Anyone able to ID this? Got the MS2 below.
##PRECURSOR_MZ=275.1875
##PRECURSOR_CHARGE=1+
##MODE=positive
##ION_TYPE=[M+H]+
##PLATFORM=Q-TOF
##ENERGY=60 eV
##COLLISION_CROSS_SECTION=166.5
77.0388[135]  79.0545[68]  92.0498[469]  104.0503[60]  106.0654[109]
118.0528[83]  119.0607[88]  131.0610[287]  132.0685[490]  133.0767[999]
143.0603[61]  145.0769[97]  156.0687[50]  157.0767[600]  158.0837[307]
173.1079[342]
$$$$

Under [M+H]+, neutral M equals 275.1875 - 1.0073 = 274.1802 Da.
Mass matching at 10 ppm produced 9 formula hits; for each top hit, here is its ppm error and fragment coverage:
C12H23FN4O2 -1.0 ppm, 2%
C15H22N4O +3.1 ppm, 100%
C8H19FN10 +8.8 ppm, 66%
Fragment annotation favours C15H22N4O, with a +3.1 ppm error and RDBE of 7.
Fragments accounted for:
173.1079 C11H13N2+, loss of C4H10N2O
158.0837 C10H10N2+, loss of C5H13N2O
157.0767 C10H9N2+, loss of C5H14N2O
133.0767 C8H9N2+, loss of C7H14N2O
132.0685 C8H8N2+, loss of C7H15N2O
Matched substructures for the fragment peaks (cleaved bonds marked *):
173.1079 *C(C)(C)c1nc2ccccc2n1C
133.0767 *c1nc2ccccc2n1C
132.0685 *c1nc2ccccc2n1C
Solution: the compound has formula C15H22N4O and SMILES CN(C)CC(=O)NC(C)(C)c1nc2ccccc2n1C.
